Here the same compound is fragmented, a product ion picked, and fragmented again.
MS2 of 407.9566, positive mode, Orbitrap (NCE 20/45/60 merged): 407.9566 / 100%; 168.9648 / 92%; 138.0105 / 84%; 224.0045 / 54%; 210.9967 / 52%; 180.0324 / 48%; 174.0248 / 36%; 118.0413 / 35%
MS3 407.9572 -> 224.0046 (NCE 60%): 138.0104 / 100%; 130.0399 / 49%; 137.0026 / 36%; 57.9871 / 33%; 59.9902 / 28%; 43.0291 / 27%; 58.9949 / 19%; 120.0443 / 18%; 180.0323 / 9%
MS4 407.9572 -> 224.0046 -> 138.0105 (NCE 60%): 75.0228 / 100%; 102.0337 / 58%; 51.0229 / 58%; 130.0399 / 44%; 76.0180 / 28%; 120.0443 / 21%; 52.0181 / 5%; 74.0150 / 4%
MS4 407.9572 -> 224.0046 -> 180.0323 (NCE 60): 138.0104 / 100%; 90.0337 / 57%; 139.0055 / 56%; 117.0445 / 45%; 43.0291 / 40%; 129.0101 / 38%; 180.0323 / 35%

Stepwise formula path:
C16H12BrClN3OS+ -(C7H5BrO)-> C9H7ClN3S+ -(CS)-> C8H7ClN3+
adduct	[M+H]+
formula	C16H11BrClN3OS
smiles	O=C(CSc1n[nH]c(-c2ccccc2Cl)n1)c1ccc(Br)cc1
